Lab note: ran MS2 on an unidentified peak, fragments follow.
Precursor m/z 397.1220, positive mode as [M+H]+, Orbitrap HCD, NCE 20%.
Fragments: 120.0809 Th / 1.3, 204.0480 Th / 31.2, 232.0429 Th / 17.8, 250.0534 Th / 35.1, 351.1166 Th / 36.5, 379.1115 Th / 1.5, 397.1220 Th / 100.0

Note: [M+H]+ assumed; M = 397.1220 - 1.0073 = 396.1147 Da.
There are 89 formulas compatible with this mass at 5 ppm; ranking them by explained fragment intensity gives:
C15H19F3N2O7 +0.7 ppm, 100%
C21H20N2O4S +0.9 ppm, 100%
C13H16N8O7 +1.3 ppm, 100%
C13H28Cl2FN2O4P -0.1 ppm, 99%
C11H24ClF2N4O5P +1.6 ppm, 99%
Fragments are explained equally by C21H20N2O4S and C13H16N8O7; identified formula C21H20N2O4S (+0.9 ppm, RDBE 13).
Peak-by-peak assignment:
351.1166 C20H19N2O2S+, loss of formic acid (or H2O + CO) (CH2O2)
232.0429 C12H10NO2S+, loss of C9H11NO2
204.0480 C11H10NOS+, loss of C10H11NO3
Annotation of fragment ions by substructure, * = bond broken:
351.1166 *C(Cc1ccccc1)NC(=O)Cc1csc(-c2ccccc2OC)n1
232.0429 *C(=O)Cc1csc(-c2ccccc2OC)n1
204.0480 *Cc1csc(-c2ccccc2OC)n1
The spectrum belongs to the C21H20N2O4S compound COc1ccccc1-c1nc(CC(=O)NC(Cc2ccccc2)C(=O)O)cs1.
